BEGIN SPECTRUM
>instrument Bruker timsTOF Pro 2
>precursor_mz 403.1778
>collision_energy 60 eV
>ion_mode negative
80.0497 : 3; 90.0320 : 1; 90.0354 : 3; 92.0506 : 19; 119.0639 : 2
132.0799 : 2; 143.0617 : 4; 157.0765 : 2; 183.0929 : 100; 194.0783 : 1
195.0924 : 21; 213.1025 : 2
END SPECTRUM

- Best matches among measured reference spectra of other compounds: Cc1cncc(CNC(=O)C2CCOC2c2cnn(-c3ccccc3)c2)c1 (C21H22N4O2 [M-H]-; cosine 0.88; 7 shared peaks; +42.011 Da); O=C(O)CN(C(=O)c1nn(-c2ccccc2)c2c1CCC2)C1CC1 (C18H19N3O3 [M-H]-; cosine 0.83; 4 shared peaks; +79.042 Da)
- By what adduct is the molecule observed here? [M-H]-
- State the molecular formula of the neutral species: C23H24N4O3
- Assign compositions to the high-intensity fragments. 195.0924 C13H11N2-; 183.0929 C12H11N2-; 92.0506 C6H6N-
- Canonical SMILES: CC(=O)Nc1ccc(CNC(=O)C2CCOC2c2cnn(-c3ccccc3)c2)cc1
